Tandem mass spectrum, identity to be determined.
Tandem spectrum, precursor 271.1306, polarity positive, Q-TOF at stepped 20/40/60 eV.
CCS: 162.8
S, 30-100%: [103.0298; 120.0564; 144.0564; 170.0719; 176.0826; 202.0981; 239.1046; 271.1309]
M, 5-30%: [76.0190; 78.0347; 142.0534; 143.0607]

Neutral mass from [M+H]+: 271.1306 - 1.0073 = 270.1233 Da.
There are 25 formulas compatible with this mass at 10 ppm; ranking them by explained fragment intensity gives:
C13H14N6O +1.5 ppm, 100%
C17H18O3 -8.4 ppm, 68%
C10H15FN6O2 -2.7 ppm, 61%
Result: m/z 103.0298 explained (C6H3N2+, C13H14N6O); not explained (C17H18O3).
Given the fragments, C13H14N6O is the most plausible formula (+1.5 ppm; RDBE 10).
Subformula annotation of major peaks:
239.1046 C12H11N6+, loss of methanol (CH4O)
202.0981 C11H12N3O+, loss of C2H3N3
176.0826 C9H10N3O+, loss of C4H5N3
170.0719 C10H8N3+, loss of C3H7N3O
144.0564 C8H6N3+, loss of C5H9N3O
120.0564 C6H6N3+, loss of C7H9N3O
103.0298 C6H3N2+, loss of C7H12N4O
Pieces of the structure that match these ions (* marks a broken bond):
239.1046 *C1CC(c2ncn[nH]2)N(c2cc(C#N)ccn2)C1
202.0981 *C1CC(OC)CN1c1cc(C#N)ccn1
176.0826 *C(CN(*)c1cc(C#N)ccn1)OC
170.0719 *C1CC(*)N(c2cc(C#N)ccn2)C1
Assigned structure COC1CC(c2ncn[nH]2)N(c2cc(C#N)ccn2)C1; molecular formula C13H14N6O.
